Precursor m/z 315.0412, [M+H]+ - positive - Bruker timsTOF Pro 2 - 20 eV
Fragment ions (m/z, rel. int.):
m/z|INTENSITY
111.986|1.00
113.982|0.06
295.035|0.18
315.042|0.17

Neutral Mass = 314.0337
Formula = C13H9F3N2O2S
Fragments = 295.035 C13H9F2N2O2S+; 111.986 C4H2NOS+
Smiles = O=C(c1cscn1)N1CCOc2ccc(C(F)(F)F)cc21
